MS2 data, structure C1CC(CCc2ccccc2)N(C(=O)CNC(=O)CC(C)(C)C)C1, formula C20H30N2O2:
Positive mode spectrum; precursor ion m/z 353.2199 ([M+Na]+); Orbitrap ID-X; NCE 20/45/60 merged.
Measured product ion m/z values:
(95.0602, 6)
(123.0554, 2)
(130.0650, 3)
(162.0919, 7)
(190.0864, 9)
(196.0871, 2)
(213.1141, 10)
(225.1140, 3)
(353.2195, 100)
